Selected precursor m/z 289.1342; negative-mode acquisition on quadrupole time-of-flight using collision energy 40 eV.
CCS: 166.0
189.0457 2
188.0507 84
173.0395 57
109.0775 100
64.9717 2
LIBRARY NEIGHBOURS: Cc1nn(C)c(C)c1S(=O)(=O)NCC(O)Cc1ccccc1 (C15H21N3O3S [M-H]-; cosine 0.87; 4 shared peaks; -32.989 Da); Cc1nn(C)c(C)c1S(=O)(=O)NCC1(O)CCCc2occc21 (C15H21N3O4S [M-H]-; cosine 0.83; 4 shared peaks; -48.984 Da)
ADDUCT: [M-H]-
CANDIDATE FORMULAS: C9H16F2N8O (-0.1 ppm), C11H22N4O3S (+0.7 ppm), C19H18N2O (-1.5 ppm), C11H20ClFN6 (-2.5 ppm), C9H21F3N4OS (+9.2 ppm); 21 CHNOPSFCl formulas within 10 ppm
FORMULA: C11H22N4O3S
FRAGMENTS: 188.0507 C6H10N3O2S-, 173.0395 C6H9N2O2S-, 109.0775 C6H9N2-
SMILES: Cc1nn(C)c(C)c1S(=O)(=O)NC(CO)CN(C)C
